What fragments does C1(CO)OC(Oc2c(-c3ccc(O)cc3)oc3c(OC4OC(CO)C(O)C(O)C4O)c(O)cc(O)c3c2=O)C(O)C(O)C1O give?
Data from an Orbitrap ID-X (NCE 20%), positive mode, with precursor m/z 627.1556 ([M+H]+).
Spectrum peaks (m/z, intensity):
465.102 100 C21H21O12+
303.050 75 C15H11O7+
85.028 7 C4H5O2+
145.049 5 C6H9O4+
127.038 3 C6H7O3+
